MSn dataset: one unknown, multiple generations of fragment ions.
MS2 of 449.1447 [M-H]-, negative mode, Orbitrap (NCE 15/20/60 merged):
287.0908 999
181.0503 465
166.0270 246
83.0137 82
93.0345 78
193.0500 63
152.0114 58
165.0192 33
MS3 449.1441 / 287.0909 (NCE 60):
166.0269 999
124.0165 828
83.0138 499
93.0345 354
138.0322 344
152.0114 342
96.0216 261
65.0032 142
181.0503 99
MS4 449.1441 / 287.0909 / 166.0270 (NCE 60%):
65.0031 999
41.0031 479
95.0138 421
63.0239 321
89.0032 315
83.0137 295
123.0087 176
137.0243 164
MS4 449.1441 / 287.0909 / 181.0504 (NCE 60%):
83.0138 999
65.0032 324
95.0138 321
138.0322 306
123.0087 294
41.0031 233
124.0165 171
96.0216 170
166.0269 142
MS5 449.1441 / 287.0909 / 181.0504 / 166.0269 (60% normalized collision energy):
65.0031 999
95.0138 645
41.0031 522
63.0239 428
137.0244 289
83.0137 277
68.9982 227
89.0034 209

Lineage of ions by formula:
C22H25O10-, minus C6H10O5 gives C16H15O5-, minus C8H9O gives C8H6O4-
C22H25O10-, minus C6H10O5 gives C16H15O5-, minus C7H6O gives C9H9O4-, minus CH3 gives C8H6O4-
Deduce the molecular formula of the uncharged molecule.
C22H26O10
What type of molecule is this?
Flavonoids / Flavonoid glycosides
Pathway/superclass/class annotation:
Shikimates and Phenylpropanoids > Flavonoids > Chalcones
What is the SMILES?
COc1ccc(CCC(=O)c2c(O)cc(O)cc2OC2OC(CO)C(O)C(O)C2O)cc1
Compound:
4-Methoxyphlorizin
